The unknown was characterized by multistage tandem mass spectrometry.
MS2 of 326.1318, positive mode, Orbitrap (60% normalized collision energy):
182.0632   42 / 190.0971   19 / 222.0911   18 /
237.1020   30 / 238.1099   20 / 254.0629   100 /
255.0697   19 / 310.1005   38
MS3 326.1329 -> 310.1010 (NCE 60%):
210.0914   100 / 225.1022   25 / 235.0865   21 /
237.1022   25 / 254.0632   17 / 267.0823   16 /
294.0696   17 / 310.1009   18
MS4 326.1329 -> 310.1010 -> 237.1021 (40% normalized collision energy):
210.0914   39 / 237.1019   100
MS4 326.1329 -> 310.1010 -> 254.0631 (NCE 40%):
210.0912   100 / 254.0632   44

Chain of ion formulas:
C18H20N3OS+ -(CH4)-> C17H16N3OS+ -(C2H4N2)-> C15H12NOS+
Question: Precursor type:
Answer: [M+H]+
Question: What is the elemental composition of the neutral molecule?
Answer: C18H19N3OS
Question: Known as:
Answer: N-[5-(4-methoxy-3,5-dimethyl-2-pyridinyl)-4-phenyl-1,3-thiazol-2-yl]-N-methylamine
Question: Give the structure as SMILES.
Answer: CNc1nc(-c2ccccc2)c(-c2ncc(C)c(OC)c2C)s1
